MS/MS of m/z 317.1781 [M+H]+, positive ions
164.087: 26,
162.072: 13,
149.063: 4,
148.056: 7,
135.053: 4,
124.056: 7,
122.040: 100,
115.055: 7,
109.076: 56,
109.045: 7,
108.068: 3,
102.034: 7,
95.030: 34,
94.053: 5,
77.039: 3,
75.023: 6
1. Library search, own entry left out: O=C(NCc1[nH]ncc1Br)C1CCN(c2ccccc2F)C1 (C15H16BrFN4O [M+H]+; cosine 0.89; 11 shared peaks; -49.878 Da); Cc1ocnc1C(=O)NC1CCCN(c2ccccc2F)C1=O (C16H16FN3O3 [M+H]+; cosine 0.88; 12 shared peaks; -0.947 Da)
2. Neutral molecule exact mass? 316.1699
3. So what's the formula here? C17H21FN4O
4. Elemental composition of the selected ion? C17H22FN4O+
5. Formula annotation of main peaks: 164.087 C10H11FN+; 162.072 C10H9FN+; 122.040 C7H5FN+; 109.076 C6H9N2+; 95.030 C6H4F+
6. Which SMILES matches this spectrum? CCc1cc(CNC(=O)C2CCN(c3ccccc3F)C2)[nH]n1
7. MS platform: Bruker timsTOF Pro 2
8. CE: 60 eV
9. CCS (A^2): 180.7
